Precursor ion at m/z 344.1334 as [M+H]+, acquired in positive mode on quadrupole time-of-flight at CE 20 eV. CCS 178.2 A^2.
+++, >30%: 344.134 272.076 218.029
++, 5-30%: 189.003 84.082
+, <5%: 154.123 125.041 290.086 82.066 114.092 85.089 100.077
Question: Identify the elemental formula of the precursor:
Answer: C16H23FNO4S+
Question: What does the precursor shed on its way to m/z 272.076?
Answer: C4H8O
Question: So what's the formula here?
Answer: C16H22FNO4S
Question: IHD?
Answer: 6
Question: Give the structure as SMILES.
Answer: COc1cc(S(=O)(=O)N2CCC(OCC3CC3)CC2)ccc1F
Question: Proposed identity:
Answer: 4-(cyclopropylmethoxy)-1-(4-fluoro-3-methoxybenzenesulfonyl)piperidine
